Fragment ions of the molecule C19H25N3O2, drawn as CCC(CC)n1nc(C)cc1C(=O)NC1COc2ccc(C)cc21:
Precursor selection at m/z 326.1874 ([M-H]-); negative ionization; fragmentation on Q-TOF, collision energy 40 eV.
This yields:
81.046:100 C4H5N2-
131.050:31 C9H7O-
110.098:28
132.046:13 C8H6NO-
218.131:10 C12H16N3O-
107.050:9 C7H7O-
326.189:8 C19H24N3O2-
148.077:7 C9H10NO-
CCS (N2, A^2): 184.5
